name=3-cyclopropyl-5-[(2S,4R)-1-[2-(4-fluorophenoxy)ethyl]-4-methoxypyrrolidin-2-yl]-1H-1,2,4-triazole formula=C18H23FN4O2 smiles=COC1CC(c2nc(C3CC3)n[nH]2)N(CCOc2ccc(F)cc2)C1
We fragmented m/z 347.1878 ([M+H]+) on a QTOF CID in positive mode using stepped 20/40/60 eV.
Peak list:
94.0659 176
96.0815 41
110.0722 49
206.0986 326
238.1248 515
315.1629 40
347.1896 999
